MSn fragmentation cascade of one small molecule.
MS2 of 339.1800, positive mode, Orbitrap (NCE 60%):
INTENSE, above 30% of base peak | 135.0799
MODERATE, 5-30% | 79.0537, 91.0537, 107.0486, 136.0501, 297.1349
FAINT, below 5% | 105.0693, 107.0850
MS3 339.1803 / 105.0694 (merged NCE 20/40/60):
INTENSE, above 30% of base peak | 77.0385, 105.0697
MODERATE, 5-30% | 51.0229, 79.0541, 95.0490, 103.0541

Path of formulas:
C19H23N4O2+, minus C11H14N4O2 gives C8H9+
Q: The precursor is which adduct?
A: [M+H]+
Q: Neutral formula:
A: C19H22N4O2
Q: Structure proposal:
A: CCOc1cccc(CNc2nc3ccncc3n(C(C)C)c2=O)c1
Q: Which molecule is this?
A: 2-{[(3-ETHOXYPHENYL)METHYL]AMINO}-4-(PROPAN-2-YL)-3H,4H-PYRIDO[3,4-B]PYRAZIN-3-ONE
